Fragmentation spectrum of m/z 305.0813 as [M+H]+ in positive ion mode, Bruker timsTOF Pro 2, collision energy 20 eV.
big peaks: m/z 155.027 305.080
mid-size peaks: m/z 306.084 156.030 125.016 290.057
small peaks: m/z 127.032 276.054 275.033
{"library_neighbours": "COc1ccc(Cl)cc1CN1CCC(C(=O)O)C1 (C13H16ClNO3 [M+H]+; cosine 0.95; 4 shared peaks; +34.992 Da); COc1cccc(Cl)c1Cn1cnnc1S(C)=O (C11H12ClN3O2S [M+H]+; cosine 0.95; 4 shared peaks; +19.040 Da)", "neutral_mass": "304.0727", "formula": "C14H13ClN4O2", "rdbe": "10", "smiles": "COc1ccc(Cl)cc1CNc1ncnc2onc(C)c12", "name": "N-[(5-chloro-2-methoxyphenyl)methyl]-3-methyl-[1,2]oxazolo[5,4-d]pyrimidin-4-amine"}
